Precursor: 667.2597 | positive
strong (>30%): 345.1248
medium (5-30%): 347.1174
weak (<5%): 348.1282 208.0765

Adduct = [2M+Na]+
Formula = C16H22N2O3S
Smiles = O=C(c1ccccc1)N1CCCC(S(=O)(=O)N2CCCC2)C1
Instrument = Bruker timsTOF Pro 2
Collision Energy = 40 eV
Ccs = 247.9
